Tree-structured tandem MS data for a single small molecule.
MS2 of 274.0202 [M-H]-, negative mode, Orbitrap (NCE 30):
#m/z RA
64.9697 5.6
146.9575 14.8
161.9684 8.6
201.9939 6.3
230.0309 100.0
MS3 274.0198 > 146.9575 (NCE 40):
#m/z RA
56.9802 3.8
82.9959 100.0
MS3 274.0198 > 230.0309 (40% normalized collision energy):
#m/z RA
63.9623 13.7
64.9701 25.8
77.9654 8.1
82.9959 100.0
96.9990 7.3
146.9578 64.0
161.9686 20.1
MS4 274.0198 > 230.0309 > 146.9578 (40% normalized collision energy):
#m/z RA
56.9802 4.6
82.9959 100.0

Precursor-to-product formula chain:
C10H12NO4S2- -(C6H9NO2)-> C4H3O2S2-
C10H12NO4S2- -(CO2)-> C9H12NO2S2- -(C5H9N)-> C4H3O2S2-
Q: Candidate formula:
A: C10H13NO4S2
Q: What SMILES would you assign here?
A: O=C(O)C1CCCN(S(=O)(=O)c2cccs2)C1
